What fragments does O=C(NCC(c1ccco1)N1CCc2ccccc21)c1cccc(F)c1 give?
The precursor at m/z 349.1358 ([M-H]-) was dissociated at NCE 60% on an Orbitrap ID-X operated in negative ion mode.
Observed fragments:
# 30-100%
79.0183 [C5H3O-] 118.0656 [C8H8N-]
# 5-30%
41.9980 [CNO-] 116.0500 [C8H6N-]
# 0-5%
95.0296 [C6H4F-] 120.0248 [C7H3FN-] 138.0353
